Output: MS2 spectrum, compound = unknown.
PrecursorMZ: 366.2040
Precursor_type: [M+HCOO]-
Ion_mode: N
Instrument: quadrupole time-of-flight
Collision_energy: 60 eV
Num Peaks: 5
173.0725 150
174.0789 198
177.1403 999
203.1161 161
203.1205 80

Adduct [M+HCOO]- -> M = 366.2040 - 44.9982 = 321.2058 Da
formula_candidates=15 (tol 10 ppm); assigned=C17H27N3O3; error=+1.7 ppm; rdbe=6
Assigned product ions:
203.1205 C12H15N2O-, loss of C6H13NO4
177.1403 C11H17N2-, loss of C7H11NO5
173.0725 C10H9N2O-, loss of C8H19NO4
Solution: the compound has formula C17H27N3O3 and SMILES CCC(C)c1nc(C)c(CC(=O)N2CC(O)CC2CO)c(C)n1.
